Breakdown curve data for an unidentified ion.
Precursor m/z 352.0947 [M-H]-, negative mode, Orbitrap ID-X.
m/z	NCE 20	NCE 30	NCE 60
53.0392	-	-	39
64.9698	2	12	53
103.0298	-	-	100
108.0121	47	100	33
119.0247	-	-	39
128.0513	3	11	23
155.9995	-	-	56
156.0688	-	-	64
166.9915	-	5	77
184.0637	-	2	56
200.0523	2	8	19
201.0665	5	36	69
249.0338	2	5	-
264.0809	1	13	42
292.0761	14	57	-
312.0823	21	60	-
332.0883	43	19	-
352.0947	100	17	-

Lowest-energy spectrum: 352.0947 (C13H17F3N3O3S-) on top. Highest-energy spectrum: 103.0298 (C6H3N2-) on top.
Q: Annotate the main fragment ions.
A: 332.0883 C13H16F2N3O3S-, 312.0823 C13H15FN3O3S-, 292.0761 C13H14N3O3S-, 264.0809 C12H14N3O2S-, 166.9915 C6H3N2O2S-, 155.9995 C5H4N2O2S-, 128.0513 C6H7FNO-, 119.0247 C6H3N2O-
Q: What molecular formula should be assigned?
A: C13H18F3N3O3S
Q: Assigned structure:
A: CCC(CC(F)(F)F)C(=O)Nc1ccc(S(=O)(=O)N(C)C)cn1
